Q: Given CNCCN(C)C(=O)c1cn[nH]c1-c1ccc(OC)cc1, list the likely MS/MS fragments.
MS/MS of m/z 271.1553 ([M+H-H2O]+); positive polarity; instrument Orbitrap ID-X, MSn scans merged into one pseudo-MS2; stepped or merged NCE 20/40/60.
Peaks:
58.0651  7.6 (C3H8N+)
199.1229  11.0
211.0979  8.4 (C12H11N4+)
213.1135  32.2 (C12H13N4+)
227.1293  96.3 (C13H15N4+)
255.1241  8.2 (C14H15N4O+)
256.1319  13.2 (C14H16N4O+)
271.1555  100.0 (C15H19N4O+)
